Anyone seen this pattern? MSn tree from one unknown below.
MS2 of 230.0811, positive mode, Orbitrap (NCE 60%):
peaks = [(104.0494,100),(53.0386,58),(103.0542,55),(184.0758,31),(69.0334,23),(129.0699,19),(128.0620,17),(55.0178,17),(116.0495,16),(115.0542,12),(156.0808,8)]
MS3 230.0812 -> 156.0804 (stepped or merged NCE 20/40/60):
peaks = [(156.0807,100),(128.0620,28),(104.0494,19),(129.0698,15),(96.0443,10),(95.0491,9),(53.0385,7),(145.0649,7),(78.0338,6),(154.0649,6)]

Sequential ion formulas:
C13H12NO3+ -(C2H2O3)-> C11H10N+
Adduct	[M+H]+
Formula	C13H11NO3
Smiles	c1(-c2nc(C(=O)O)c(C3CC3)o2)ccccc1
Name	5-CYCLOPROPYL-2-PHENYL-1,3-OXAZOLE-4-CARBOXYLIC ACID
